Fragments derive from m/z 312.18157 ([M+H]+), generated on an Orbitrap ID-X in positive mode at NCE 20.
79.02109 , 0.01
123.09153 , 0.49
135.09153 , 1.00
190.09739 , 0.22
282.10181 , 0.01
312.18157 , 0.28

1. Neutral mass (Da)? 311.1746
2. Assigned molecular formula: C17H21N5O
3. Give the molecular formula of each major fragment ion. 190.09739 C10H12N3O+; 135.09153 C8H11N2+; 123.09153 C7H11N2+
4. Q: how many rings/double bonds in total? 10
5. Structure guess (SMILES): CN(C)c1ncccc1CNC(=O)c1ncnc2c1CCCC2
